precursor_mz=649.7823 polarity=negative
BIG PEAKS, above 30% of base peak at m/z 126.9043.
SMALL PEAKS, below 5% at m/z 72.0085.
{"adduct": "[M-H]-", "formula": "C15H12I3NO4", "precursor_ion": "C15H11I3NO4-", "fragments": "126.9043 I-", "np_class": "Amino acids and Peptides > Small peptides", "name": "liothyronine", "smiles": "C(c1cc(I)c(Oc2ccc(O)c(I)c2)c(I)c1)C(N)C(=O)O", "instrument": "Orbitrap ID-X", "collision_energy": "60% (normalized)"}
